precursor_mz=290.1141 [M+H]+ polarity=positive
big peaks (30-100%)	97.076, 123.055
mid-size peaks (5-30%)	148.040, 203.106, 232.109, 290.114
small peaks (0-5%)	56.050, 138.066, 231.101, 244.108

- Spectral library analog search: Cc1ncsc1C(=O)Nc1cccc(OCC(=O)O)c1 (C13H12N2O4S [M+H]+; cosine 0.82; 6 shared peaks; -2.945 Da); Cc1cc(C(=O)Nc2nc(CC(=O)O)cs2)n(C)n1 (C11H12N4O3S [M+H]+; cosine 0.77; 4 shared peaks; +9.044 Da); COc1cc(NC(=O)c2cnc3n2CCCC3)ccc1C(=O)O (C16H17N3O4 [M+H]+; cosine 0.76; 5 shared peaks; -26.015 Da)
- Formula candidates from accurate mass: C9H18F3N3O2S (-1.2 ppm), C14H15N3O4 (+2.0 ppm), C12H17F2N3OS (+2.7 ppm), C17H14F3N (-3.5 ppm); 18 CHNOPSFCl formulas within 5 ppm
- Assigned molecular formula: C14H15N3O4
- Main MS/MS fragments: 148.040 C8H6NO2+; 123.055 C6H7N2O+; 97.076 C5H9N2+
- Number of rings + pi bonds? 9
- Deduced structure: Cc1cc(C(=O)Nc2cccc(OCC(=O)O)c2)n(C)n1
- Which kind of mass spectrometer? Orbitrap ID-X
- Which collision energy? NCE 30
